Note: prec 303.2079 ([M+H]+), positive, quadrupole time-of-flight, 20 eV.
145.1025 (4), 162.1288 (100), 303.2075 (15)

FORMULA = C18H26N2O2
FRAGMENTS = 162.1288 C11H16N+; 145.1025 C11H13+
RDBE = 7
SMILES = Cc1ccccc1C1(CNC(=O)NC2CCC(O)CC2)CC1
